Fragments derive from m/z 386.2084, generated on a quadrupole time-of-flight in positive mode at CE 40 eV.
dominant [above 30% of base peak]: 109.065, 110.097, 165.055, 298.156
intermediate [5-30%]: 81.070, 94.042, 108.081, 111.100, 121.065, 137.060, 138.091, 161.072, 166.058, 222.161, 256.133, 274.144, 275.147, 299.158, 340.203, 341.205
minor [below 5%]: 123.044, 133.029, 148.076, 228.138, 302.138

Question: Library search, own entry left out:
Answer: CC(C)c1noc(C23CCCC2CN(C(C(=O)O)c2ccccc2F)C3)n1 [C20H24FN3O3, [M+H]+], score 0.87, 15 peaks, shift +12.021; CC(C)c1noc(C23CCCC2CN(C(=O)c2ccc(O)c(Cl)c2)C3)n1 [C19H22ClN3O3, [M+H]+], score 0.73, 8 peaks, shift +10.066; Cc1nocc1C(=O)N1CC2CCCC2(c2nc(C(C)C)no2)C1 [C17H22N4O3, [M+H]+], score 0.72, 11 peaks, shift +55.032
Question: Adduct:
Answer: [M+H]+
Question: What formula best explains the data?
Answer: C21H27N3O4
Question: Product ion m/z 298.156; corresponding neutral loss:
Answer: C4H8O2
Question: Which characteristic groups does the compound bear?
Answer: carboxylic acid; methoxy; tertiary amine; benzene ring; pyrrolidine
Question: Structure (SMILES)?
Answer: COc1cccc(C(C(=O)O)N2CC3CCCC3(c3nc(C(C)C)no3)C2)c1
